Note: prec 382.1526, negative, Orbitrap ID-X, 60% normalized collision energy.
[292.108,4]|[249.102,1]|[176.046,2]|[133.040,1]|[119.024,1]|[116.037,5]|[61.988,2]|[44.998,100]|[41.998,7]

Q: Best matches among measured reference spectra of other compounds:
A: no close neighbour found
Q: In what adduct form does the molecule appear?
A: [M+HCOO]-
Q: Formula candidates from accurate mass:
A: C9H21FN9O2P (+1.2 ppm), C18H19N5O2 (+1.5 ppm), C15H23ClF3N3 (+3.4 ppm), C14H27NO6S (-4.5 ppm); 19 CHNOPSFCl formulas within 5 ppm
Q: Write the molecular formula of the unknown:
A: C18H19N5O2
Q: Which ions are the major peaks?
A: 292.108 C17H14N3O2-, 41.998 CNO-
Q: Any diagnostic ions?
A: 41.998 = cyanate
Q: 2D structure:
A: O=C(N)c1ccc(-n2nnnc2Oc2ccc(C(C)(C)C)cc2)cc1
